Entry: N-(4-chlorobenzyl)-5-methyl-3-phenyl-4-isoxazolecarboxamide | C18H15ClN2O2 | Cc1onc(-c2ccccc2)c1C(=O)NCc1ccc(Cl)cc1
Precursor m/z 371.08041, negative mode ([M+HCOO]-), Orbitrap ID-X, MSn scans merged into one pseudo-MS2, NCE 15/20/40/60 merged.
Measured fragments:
82.02968 (100), 325.07478 (81), 158.06100 (79), 116.05052 (28), 166.00632 (26), 138.01156 (17), 115.04279 (17), 44.99763 (13), 55.01873 (8), 135.99575 (6), 40.01914 (3), 41.00319 (2)
